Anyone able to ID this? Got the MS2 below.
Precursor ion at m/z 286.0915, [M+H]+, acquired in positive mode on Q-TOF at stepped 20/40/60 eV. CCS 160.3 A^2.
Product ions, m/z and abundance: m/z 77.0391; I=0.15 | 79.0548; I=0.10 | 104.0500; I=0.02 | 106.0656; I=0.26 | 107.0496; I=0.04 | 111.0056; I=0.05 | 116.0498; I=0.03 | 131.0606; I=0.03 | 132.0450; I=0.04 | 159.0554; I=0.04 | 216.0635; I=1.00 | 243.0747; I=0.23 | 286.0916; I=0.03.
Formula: C11H10F3N5O
Smiles: O=C(CC(F)(F)F)Nc1cccc(Cc2nn[nH]n2)c1
